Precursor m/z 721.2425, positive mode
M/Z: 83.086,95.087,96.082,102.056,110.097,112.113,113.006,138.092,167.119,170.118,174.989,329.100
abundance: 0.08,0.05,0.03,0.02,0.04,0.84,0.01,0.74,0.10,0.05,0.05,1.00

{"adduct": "[2M+H]+", "neutral_mass": "360.1177", "formula": "C15H24N2O4S2", "fragments": "167.119 C9H15N2O+, 138.092 C8H12NO+, 112.113 C7H14N+", "rdbe": "5", "smiles": "COC1(C)CCCN(C(=O)NCc2ccc(S(C)(=O)=O)s2)CC1", "instrument": "Bruker timsTOF Pro 2", "collision_energy": "60 eV", "ccs": "246.7"}
